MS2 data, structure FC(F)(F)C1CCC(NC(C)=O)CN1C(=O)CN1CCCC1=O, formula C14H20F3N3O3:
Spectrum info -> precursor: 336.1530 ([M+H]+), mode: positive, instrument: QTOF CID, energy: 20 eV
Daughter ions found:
# Abundant (above 30% of base peak)
98.0610; 126.0559; 336.1532
# Less abundant (5-30%)
294.1437
